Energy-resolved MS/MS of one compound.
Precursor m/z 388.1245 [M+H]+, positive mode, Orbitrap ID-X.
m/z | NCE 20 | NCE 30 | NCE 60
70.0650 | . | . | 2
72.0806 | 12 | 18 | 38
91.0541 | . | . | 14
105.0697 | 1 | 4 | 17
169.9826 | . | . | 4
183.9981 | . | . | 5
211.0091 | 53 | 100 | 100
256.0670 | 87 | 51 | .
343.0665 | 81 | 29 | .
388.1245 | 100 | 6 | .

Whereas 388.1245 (C20H23ClN3OS+) is the most intense fragment under gentle conditions, 211.0091 (C9H8ClN2S+) prevails under harsh ones.
Fragments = 343.0665 C18H16ClN2OS+; 256.0670 C11H15ClN3S+; 211.0091 C9H8ClN2S+; 105.0697 C8H9+; 91.0541 C7H7+; 72.0806 C4H10N+
Formula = C20H22ClN3OS
Smiles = CN(C)CCN(C(=O)CCc1ccccc1)c1nc2c(Cl)cccc2s1
